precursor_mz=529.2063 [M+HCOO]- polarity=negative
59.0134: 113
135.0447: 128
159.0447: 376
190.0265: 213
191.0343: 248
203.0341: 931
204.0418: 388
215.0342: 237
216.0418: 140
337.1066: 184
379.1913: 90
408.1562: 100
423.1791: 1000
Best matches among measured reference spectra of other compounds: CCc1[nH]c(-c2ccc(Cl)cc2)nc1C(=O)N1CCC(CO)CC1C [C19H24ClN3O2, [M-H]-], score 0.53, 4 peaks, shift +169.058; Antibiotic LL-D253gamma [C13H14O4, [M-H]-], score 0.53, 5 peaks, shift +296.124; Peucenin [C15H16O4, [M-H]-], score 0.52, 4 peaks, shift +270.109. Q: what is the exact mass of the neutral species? 484.2097. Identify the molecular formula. C27H32O8. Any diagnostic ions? 59.0134 = acetate or sugar cross-ring ion. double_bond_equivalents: 12. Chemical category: Prenol lipids / Terpene lactones. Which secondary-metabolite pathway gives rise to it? Terpenoids; Triterpenoids. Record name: Chrodrimanin B. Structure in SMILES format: CC(=O)OC1c2c3c(cc(O)c2C(=O)OC1C)OC1(C)C(O)CC2C(C)(C)C(=O)C=CC2(C)C1C3. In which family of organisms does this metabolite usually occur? Trichocomaceae. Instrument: Orbitrap ID-X. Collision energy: NCE 60%.
